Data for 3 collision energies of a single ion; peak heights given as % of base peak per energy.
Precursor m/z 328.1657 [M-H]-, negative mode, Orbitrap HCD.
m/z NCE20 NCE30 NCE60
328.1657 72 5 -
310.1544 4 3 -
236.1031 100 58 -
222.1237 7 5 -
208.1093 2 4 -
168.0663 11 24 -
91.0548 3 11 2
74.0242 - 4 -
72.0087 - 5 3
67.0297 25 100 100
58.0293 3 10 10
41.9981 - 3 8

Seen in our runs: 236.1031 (C11H14N3O3-) tops the low-energy scan, 67.0297 (C3H3N2-) tops the high-energy scan.
FORMULA: C18H23N3O3
SMILES: O=C(COCc1ccccc1)NC1CC(Cn2ccnc2)CC1O
